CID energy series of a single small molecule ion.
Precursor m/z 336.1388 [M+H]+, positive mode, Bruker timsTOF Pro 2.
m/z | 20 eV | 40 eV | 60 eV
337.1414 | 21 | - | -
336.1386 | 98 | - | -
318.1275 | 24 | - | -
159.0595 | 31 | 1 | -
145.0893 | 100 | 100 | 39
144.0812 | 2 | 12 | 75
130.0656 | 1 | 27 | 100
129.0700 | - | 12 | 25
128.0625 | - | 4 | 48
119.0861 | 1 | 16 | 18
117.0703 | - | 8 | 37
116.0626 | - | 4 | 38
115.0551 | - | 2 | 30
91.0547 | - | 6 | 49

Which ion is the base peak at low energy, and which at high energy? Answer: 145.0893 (C10H11N+) and 130.0656 (C9H8N+), respectively.
fragments: 318.1275 C16H20N3O2S+, 145.0893 C10H11N+, 144.0812 C10H10N+, 130.0656 C9H8N+, 129.0700 C10H9+, 128.0625 C10H8+, 119.0861 C9H11+, 117.0703 C9H9+
formula: C16H21N3O3S
smiles: CC(C)n1cnc(S(=O)(=O)N2CCc3ccccc3C2CO)c1
